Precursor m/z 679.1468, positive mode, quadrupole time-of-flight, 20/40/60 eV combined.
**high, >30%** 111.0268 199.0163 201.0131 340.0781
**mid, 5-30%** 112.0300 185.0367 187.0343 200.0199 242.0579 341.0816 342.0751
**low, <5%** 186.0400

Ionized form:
[2M+H]+
Which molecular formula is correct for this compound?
C16H18ClNO3S
Assign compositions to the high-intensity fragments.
242.0579 C11H13ClNO3+; 199.0163 C9H8ClO3+; 111.0268 C6H7S+
Structure, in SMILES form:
COc1cc(C(=O)N(C)Cc2sccc2C)cc(Cl)c1OC
